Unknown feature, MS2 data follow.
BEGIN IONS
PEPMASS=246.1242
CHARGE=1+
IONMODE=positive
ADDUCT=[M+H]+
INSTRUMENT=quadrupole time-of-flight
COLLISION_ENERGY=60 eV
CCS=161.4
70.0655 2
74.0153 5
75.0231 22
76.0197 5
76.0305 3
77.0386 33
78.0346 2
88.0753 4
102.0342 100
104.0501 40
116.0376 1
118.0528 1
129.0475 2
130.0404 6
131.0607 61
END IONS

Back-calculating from [M+H]+, 246.1242 - 1.0073 yields a neutral mass of 245.1169 Da.
The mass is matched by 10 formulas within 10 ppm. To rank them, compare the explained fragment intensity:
C13H15N3O2 +2.0 ppm, 99%
C10H16FN3O3 -2.6 ppm, 19%
C11H20NO3P -4.7 ppm, 18%
Taking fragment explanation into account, C13H15N3O2 ranks highest (+2.0 ppm; RDBE 8).
So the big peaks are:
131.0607 C8H7N2+, loss of C5H9NO2
104.0501 C7H6N+, loss of C6H10N2O2
102.0342 C7H4N+, loss of C6H12N2O2
88.0753 C4H10NO+, loss of C9H6N2O
77.0386 C6H5+, loss of C7H11N3O2; phenyl
76.0305 C6H4+, loss of C7H12N3O2
76.0197 C5H2N+, loss of C8H14N2O2
75.0231 C6H3+, loss of C7H13N3O2
74.0153 C6H2+, loss of C7H14N3O2
Bond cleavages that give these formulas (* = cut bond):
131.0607 *CNc1cccc(C#N)c1
104.0501 *c1cccc(C#N)c1
102.0342 *c1cccc(C#N)c1
88.0753 *N1CCOCC1
The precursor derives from 3-{[2-(morpholin-4-yl)-2-oxoethyl]amino}benzonitrile (C13H15N3O2), SMILES N#Cc1cccc(NCC(=O)N2CCOCC2)c1.
